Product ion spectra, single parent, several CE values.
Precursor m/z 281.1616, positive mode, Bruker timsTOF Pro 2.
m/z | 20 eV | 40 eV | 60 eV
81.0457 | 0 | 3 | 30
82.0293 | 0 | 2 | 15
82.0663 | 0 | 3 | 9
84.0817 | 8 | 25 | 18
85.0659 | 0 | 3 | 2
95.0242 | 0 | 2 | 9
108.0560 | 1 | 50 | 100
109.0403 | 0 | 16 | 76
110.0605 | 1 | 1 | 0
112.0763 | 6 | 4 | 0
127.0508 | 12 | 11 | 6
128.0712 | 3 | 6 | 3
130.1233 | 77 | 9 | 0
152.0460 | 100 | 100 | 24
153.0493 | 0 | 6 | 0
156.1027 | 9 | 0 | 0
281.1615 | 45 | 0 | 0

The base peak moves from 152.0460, C6H6N3O2+, at the lowest energy to 108.0560, C5H6N3+, at the highest.
ADDUCT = [M+H]+
FRAGMENTS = 152.0460 C6H6N3O2+, 130.1233 C7H16NO+, 109.0403 C5H5N2O+, 108.0560 C5H6N3+, 84.0817 C5H10N+, 82.0293 C4H4NO+, 81.0457 C4H5N2+
FORMULA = C13H20N4O3
NAME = 3-(ethoxymethyl)-N-(2-methoxypyrimidin-4-yl)pyrrolidine-1-carboxamide
SMILES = CCOCC1CCN(C(=O)Nc2ccnc(OC)n2)C1
